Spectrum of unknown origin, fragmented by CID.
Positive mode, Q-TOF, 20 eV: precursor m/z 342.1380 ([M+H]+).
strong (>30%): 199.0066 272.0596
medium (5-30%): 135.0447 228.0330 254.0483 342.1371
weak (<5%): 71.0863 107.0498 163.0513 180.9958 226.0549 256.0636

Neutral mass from [M+H]+: 342.1380 - 1.0073 = 341.1307 Da.
formula_candidates=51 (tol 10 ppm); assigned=C16H23NO5S; error=+3.0 ppm; rdbe=6
My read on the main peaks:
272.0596 C11H14NO5S+, loss of C5H10
256.0636 C11H14NO4S+, loss of C5H10O
254.0483 C11H12NO4S+, loss of C5H12O
228.0330 C9H10NO4S+, loss of C7H14O
226.0549 C10H12NO3S+, loss of C6H12O2
199.0066 C8H7O4S+, loss of C8H17NO
135.0447 C8H7O2+, loss of C8H17NO3S
71.0863 C5H11+, loss of C11H13NO5S
In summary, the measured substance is CCC(C)(C)OC1CN(S(=O)(=O)c2cccc(CC(=O)O)c2)C1, of composition C16H23NO5S.
Isomeric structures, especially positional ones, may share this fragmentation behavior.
